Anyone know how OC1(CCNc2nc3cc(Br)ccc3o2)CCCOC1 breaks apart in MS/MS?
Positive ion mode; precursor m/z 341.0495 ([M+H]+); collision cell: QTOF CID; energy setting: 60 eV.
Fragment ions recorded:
- Dominant (above 30% of base peak): 77.0385; 78.0442; 91.0565; 103.0442; 144.0684; 146.0488; 154.9483; 197.9573; 198.9425; 224.9653; 278.9944
Ion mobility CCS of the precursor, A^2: 171.7
